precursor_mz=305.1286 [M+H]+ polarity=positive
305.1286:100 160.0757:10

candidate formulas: C19H16N2O2 (+0.5 ppm), C8H21FN4O5S (-1.1 ppm), C13H21ClF4O (-1.3 ppm), C9H14F2N8O2 (+1.8 ppm), C8H19ClF2N6O2 (-4.2 ppm); 22 CHNOPSFCl formulas within 5 ppm
formula: C19H16N2O2
fragments: 160.0757 C10H10NO+
groups: amide; methoxy; benzene ring; pyridine
smiles: COc1ccc2nccc(C(=O)N3Cc4ccccc4C3)c2c1
instrument: Orbitrap ID-X
collision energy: NCE 20
